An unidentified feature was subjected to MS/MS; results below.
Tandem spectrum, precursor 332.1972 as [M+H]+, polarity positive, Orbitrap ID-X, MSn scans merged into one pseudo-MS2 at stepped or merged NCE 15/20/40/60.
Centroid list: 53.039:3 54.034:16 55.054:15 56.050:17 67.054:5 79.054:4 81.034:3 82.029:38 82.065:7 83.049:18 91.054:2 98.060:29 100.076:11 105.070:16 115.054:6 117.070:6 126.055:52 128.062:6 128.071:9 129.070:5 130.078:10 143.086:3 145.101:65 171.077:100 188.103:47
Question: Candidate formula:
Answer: C18H25N3O3
Question: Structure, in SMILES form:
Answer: Cc1ccc2c(c1)C(NC(=O)NCC1CCC(C(N)=O)O1)C(C)C2
